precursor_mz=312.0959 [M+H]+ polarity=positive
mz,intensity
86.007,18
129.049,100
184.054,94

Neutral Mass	311.0875
Formula	C12H17N5OS2
Precursor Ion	C12H18N5OS2+
Fragments	184.054 C7H10N3OS+; 129.049 C5H9N2S+; 86.007 C3H4NS+
Name	1-(5-tert-butyl-1,3,4-thiadiazol-2-yl)-3-methyl-3-[(1,3-thiazol-2-yl)methyl]urea
Smiles	CN(Cc1nccs1)C(=O)Nc1nnc(C(C)(C)C)s1
Instrument	Bruker timsTOF Pro 2
Collision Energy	20 eV
